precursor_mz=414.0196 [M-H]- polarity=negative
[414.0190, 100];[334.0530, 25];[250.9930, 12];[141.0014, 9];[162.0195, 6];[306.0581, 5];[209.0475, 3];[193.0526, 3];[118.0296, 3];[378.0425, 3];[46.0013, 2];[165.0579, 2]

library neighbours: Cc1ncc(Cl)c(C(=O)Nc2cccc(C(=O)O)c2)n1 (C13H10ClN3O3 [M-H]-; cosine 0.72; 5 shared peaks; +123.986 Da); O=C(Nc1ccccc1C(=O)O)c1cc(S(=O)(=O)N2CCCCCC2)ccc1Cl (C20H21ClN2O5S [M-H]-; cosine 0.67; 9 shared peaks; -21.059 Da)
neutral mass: 415.0281
formula: C20H14ClNO5S
fragments: 334.0530 C19H12NO3S-, 250.9930 C12H8ClO2S-, 141.0014 C6H5O2S-
groups: carboxylic acid; amide; sulfone; benzene ring; aryl chloride
smiles: O=C(Nc1ccccc1C(=O)O)c1cc(S(=O)(=O)c2ccccc2)ccc1Cl
instrument: Orbitrap ID-X
collision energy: stepped or merged NCE 20/30/60
